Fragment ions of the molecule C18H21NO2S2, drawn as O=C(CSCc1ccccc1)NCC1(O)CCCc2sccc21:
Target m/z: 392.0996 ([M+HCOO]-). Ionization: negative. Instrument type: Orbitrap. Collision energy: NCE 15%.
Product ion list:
44.998:90 206.064:2[C11H12NOS-] 224.074:33[C11H14NO2S-] 255.038:7[C11H13NO2S2-] 312.106:4 346.093:100[C18H20NO2S2-] 392.099:2
